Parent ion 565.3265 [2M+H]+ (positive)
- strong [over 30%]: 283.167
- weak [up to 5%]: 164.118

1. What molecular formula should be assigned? C15H18N6
2. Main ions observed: 283.167 C15H19N6+
3. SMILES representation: CCc1nnc2n1CC(CNc1ncccc1C#N)CC2
4. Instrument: Bruker timsTOF Pro 2
5. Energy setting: 40 eV
6. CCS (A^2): 225.4
